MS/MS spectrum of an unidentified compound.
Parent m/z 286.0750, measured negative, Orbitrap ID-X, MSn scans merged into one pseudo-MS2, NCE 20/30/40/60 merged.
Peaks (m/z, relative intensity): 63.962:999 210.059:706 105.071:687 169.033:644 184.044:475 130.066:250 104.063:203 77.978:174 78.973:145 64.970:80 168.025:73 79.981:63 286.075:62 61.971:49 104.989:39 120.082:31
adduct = [M-H]-
formula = C12H17NO5S
smiles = OC(=O)C(COC)NS(=O)(=O)c1ccc(C)cc1C
